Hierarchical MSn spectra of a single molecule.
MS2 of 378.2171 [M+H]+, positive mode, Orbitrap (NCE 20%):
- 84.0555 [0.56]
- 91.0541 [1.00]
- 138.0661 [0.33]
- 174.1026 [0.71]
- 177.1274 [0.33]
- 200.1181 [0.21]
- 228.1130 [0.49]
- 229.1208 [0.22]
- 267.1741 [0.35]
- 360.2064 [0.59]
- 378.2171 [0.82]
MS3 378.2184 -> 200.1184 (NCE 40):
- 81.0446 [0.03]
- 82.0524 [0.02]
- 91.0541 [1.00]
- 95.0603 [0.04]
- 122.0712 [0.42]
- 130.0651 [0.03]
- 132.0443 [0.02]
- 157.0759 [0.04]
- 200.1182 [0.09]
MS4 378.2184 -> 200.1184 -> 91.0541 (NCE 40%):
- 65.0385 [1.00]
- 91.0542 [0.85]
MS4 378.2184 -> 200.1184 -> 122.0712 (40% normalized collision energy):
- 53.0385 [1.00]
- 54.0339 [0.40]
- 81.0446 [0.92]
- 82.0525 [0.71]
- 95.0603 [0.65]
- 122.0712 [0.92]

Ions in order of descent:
C23H28N3O2+ -(C11H14O2)-> C12H14N3+ -(C5H7N3)-> C7H7+
C23H28N3O2+ -(C11H14O2)-> C12H14N3+ -(C6H6)-> C6H8N3+
What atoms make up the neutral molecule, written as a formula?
C23H27N3O2
Enter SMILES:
Cc1ccc(C(C)C)c(OC(C)C(=O)Nc2ccnn2Cc2ccccc2)c1
